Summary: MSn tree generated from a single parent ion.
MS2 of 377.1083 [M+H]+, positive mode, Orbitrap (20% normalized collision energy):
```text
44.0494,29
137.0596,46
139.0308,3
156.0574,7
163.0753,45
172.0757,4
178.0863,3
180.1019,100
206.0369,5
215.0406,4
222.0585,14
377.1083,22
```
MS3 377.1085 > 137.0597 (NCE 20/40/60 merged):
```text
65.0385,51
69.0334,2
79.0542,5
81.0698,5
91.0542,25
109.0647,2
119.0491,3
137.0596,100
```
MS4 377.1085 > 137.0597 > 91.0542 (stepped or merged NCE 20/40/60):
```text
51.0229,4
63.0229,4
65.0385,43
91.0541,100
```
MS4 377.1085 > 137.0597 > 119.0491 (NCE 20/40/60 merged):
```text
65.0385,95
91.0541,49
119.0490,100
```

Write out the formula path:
C19H22ClN2O2S+ -(C11H13ClN2S)-> C8H9O2+ -(CH2O2)-> C7H7+
C19H22ClN2O2S+ -(C11H13ClN2S)-> C8H9O2+ -(H2O)-> C8H7O+
- Give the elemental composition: C19H21ClN2O2S
- Proposed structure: Oc1cc2c(cc1O)CN(C(=S)NCCc1ccc(Cl)cc1)CCC2
- Name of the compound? TO0A0464
